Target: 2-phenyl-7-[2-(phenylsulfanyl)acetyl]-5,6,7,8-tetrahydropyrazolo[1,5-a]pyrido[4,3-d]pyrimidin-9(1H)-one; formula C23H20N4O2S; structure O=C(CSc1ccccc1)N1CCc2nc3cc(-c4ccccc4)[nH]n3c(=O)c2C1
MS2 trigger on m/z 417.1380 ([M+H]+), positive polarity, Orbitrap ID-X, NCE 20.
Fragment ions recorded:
238.098 [4%] <C14H12N3O+>
250.097 [75%] <C15H12N3O+>
267.124 [8%] <C15H15N4O+>
417.137 [100%] <C23H21N4O2S+>
